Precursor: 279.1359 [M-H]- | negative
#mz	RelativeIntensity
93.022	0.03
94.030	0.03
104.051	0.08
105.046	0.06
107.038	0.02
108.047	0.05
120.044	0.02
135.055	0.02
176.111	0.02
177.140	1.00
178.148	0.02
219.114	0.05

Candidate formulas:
C15H16N6 (-1.7 ppm), C12H25O5P (-2.8 ppm), C14H20N2O4 (+3.1 ppm), C15H21FN2S (+8.0 ppm), C14H21ClN4 (-8.2 ppm); 19 CHNOPSFCl formulas within 10 ppm
Give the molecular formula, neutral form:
C14H20N2O4
Formula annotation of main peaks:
219.114 C12H15N2O2-, 177.140 C11H17N2-, 108.047 C6H6NO-, 105.046 C6H5N2-, 93.022 C5H3NO-
Enter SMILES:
O(C)c1ccnc(C(=O)N(C)C(CC(C)C)C(=O)O)c1
Library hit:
(2S)-2-[1-(4-methoxypyridin-2-yl)-N-methylformamido]-4-methylpentanoic acid
Which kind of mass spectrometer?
Bruker timsTOF Pro 2
Energy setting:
40 eV
Collision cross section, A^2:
165.8
